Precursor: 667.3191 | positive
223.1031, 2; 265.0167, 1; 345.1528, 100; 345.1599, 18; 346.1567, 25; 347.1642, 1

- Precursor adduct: [2M+Na]+
- Calculate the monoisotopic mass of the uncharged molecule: 322.1641
- Suggest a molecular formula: C15H22N4O4
- Major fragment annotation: 345.1528 C15H22N4NaO4+
- MS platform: Bruker timsTOF Pro 2
- CE: 60 eV
- Collision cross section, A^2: 234.7
